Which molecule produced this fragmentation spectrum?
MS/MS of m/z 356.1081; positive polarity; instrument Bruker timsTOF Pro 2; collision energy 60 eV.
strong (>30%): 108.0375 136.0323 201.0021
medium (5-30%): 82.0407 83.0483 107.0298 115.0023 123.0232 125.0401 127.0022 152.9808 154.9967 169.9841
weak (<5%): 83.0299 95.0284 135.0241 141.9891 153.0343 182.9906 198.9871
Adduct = [M+H]+
Formula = C15H18FN3O4S
Smiles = Cc1c(F)cc(C(=O)O)cc1S(=O)(=O)Nc1cnn(C(C)(C)C)c1
Name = 3-[(1-tert-butyl-1H-pyrazol-4-yl)sulfamoyl]-5-fluoro-4-methylbenzoic acid
